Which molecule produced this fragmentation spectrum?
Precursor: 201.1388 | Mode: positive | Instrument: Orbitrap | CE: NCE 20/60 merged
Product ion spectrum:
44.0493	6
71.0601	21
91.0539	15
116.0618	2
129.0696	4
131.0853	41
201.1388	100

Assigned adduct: [M+H]+. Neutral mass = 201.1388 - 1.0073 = 200.1315 Da.
2 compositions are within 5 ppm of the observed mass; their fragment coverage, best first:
C13H16N2 +0.9 ppm, 100%
C10H17FN2O -4.8 ppm, 31%
In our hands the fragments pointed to C13H16N2: +0.9 ppm, RDBE 7.
Can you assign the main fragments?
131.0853 C10H11+, loss of C3H6N2
129.0696 C10H9+, loss of C3H8N2
91.0539 C7H7+, loss of C6H10N2; benzyl/tropylium
71.0601 C3H7N2+, loss of C10H10
44.0493 C2H6N+, loss of C11H11N
Fragment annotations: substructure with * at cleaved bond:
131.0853 *C1CCCc2ccccc21
129.0696 *C1CCCc2ccccc21
91.0539 *Cc1ccccc1*
71.0601 *C1=NCCN1
Final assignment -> Lopac-T-4264, C13H16N2, c1ccc2c(c1)CCCC2C1=NCCN1
